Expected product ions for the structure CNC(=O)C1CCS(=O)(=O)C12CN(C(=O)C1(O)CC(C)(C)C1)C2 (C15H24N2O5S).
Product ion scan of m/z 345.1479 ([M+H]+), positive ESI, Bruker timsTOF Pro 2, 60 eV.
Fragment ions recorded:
122.0609		1.00
94.0658		0.42
108.0453		0.27
108.0815		0.14
80.0503		0.10
136.0764		0.08
79.0548		0.05
137.0842		0.04
110.0608		0.04
93.0576		0.04
77.0393		0.04
112.0764		0.03
81.0702		0.03
139.0872		0.03
153.1039		0.03
124.0765		0.03
81.0577		0.03
82.0661		0.02
107.0732		0.02
97.0118		0.02
CCS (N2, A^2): 179.7
